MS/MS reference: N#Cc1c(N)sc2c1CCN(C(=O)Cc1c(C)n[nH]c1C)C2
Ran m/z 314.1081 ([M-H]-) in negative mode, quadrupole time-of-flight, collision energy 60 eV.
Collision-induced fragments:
strong (>30%): 123.015 [C6H5NS-] 149.018 [C7H5N2S-] 150.026 [C7H6N2S-]
medium (5-30%): 90.035 [C6H4N-] 117.046 [C7H5N2-] 122.008 [C6H4NS-] 151.034 [C7H7N2S-]
weak (<5%): 78.035 [C5H4N-] 89.015 91.030 [C5H3N2-] 109.077 [C6H9N2-] 115.036 134.007 [C7H4NS-] 142.040 178.033 [C9H8NOS-] 186.027 [C10H6N2S-]
CCS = 173.1
